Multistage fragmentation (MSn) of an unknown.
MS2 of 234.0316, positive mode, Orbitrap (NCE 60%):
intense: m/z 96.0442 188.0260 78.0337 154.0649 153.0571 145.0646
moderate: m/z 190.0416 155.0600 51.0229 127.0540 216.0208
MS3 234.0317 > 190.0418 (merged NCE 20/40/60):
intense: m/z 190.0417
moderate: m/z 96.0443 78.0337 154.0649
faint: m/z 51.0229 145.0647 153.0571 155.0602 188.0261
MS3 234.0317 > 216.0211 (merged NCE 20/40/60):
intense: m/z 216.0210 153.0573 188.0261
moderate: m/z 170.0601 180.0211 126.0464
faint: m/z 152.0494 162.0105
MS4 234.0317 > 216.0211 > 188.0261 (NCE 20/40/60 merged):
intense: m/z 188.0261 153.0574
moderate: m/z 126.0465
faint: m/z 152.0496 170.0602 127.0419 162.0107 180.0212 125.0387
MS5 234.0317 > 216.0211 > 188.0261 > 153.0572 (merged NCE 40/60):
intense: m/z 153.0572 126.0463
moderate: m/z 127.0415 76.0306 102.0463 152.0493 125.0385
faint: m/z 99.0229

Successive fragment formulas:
C12H9ClNO2+ -(CO2)-> C11H9ClN+
C12H9ClNO2+ -(H2O)-> C12H7ClNO+ -(CO)-> C11H7ClN+ -(Cl)-> C11H7N+
Question: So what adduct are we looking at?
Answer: [M+H]+
Question: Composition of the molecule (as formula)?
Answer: C12H8ClNO2
Question: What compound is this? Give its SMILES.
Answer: O=C(O)c1cc(-c2ccccn2)ccc1Cl
